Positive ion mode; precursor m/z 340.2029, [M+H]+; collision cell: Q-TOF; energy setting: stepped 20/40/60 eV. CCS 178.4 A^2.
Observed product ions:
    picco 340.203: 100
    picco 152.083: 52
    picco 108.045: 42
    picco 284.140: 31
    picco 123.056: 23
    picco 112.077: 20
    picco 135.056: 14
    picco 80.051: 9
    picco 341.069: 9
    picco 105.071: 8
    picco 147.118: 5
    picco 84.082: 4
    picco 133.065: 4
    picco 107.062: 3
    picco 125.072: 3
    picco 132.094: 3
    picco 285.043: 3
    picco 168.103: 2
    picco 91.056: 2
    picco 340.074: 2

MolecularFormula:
C20H25N3O2
Any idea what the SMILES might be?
CC(C)(C)c1ccc(CCC(=O)N2CCc3nc[nH]c(=O)c3C2)cc1
